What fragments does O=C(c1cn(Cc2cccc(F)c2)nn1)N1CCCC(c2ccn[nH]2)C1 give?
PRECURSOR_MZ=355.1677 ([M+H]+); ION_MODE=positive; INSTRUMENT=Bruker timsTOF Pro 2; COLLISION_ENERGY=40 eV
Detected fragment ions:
218.117 18
202.098 11
190.115 19
189.114 26
178.067 11
150.103 30
133.077 18
109.045 100
